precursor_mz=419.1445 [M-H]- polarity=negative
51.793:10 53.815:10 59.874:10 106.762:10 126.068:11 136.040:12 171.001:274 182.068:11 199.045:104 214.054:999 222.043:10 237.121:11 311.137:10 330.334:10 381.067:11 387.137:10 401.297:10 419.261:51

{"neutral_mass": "420.1519", "candidate_formulas": "C21H25FN2O4S (-0.3 ppm), C12H25FN4O11 (+3.3 ppm), C21H28ClF3OS (+3.9 ppm), C15H21N10O3P (-4.3 ppm), C16H31ClFO7P (+9.0 ppm); 189 CHNOPSFCl formulas within 10 ppm", "formula": "C21H25FN2O4S", "groups": "amide, sulfonamide, benzene ring, piperidine, aryl fluoride", "smiles": "CCCOc1ccc(S(=O)(=O)N2CCC(C(=O)Nc3ccc(F)cc3)CC2)cc1", "instrument": "Bruker timsTOF Pro 2", "collision_energy": "40 eV", "ccs": "209.7"}
